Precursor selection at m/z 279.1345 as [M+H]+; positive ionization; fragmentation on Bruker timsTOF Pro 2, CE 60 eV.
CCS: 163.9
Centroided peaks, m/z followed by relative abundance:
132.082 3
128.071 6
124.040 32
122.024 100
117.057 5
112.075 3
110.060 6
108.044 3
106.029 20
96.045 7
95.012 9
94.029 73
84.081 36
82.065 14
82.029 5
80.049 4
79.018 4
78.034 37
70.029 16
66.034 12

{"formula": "C14H18N2O4", "name": "1-(6-ethoxypyridine-3-carbonyl)piperidine-3-carboxylic acid", "smiles": "CCOc1ccc(C(=O)N2CCCC(C(=O)O)C2)cn1"}
